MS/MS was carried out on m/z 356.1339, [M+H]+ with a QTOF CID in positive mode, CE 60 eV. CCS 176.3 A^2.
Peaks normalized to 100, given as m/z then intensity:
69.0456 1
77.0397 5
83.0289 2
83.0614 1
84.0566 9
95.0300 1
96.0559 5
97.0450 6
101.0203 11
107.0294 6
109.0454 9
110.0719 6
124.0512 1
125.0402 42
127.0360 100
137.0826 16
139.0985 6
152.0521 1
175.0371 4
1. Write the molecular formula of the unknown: C15H16F3N5O2
2. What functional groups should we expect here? urea; benzene ring; aryl fluoride
3. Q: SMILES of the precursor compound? C(NC(=O)N1CCn2nc(C)nc2C1)c1c(F)cccc1OC(F)F
